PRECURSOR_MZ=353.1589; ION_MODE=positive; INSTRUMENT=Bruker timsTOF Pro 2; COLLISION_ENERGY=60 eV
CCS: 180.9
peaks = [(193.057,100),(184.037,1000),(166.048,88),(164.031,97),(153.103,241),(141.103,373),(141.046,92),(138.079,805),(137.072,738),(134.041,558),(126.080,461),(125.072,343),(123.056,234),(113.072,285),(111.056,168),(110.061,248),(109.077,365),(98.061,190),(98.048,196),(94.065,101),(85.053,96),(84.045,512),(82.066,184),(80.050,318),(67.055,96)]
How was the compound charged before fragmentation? [M+H]+. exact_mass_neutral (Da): 352.1511. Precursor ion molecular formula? C17H20F3N4O+. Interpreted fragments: 184.037 C9H5F3N+, 141.103 C7H13N2O+, 138.079 C7H10N2O+, 137.072 C7H9N2O+, 126.080 C6H10N2O+, 125.072 C6H9N2O+, 113.072 C5H9N2O+, 110.061 C6H8NO+. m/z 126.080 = C6H10N2O+. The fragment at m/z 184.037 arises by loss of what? C8H15N3O. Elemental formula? C17H19F3N4O. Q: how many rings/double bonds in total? 9. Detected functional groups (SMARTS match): methoxy, secondary amine, nitrile, benzene ring, pyrazole, trifluoromethyl. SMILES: CCc1nn(C)c(OC)c1CNCc1ccc(C#N)cc1C(F)(F)F.
